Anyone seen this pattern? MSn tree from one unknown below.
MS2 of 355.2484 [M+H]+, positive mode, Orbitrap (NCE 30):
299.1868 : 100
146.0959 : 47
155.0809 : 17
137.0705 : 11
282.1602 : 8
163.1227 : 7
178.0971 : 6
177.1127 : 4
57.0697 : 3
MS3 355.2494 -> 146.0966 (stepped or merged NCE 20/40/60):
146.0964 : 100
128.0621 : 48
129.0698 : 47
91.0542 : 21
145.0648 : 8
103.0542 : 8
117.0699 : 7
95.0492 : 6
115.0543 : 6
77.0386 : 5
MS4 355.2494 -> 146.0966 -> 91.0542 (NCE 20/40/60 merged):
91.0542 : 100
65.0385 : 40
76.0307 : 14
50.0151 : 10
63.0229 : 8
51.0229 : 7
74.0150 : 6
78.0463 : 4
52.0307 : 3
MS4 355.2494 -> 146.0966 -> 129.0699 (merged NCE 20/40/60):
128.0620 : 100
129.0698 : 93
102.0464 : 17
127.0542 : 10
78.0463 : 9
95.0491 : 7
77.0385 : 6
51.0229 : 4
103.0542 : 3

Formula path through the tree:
C21H31N4O+ -(C11H19N3O)-> C10H12N+ -(C3H5N)-> C7H7+
C21H31N4O+ -(C11H19N3O)-> C10H12N+ -(H3N)-> C10H9+
1. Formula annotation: C21H30N4O
2. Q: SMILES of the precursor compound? CC(C)c1cc(C(=O)N2CC(N)C(c3ccccc3)C2)nn1C(C)(C)C
